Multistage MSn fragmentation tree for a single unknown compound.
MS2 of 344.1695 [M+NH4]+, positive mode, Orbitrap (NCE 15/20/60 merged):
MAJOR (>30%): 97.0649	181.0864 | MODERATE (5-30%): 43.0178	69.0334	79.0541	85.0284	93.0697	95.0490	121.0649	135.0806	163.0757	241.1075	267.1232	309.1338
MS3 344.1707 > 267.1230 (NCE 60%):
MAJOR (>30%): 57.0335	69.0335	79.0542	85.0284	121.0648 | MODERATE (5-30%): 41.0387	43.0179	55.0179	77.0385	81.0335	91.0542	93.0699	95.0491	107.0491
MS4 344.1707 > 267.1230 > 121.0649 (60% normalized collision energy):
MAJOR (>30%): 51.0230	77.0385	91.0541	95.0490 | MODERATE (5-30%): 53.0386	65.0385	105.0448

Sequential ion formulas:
C16H26NO7+ -(C2H7NO2)-> C14H19O5+
formula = C16H22O7
class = Tricarboxylic acids and derivatives
smiles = CC=CC(=O)OC1C=CC(O)C(OC(C)=O)CCC(=O)OC1C
